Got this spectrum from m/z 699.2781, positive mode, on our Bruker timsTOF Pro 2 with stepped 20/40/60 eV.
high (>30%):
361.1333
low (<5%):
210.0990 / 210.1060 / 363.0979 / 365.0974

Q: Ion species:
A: [2M+Na]+
Q: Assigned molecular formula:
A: C17H20F2N2O3
Q: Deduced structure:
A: COC1CCN(C(=O)C2CC(=O)N(c3ccc(F)cc3F)C2)CC1
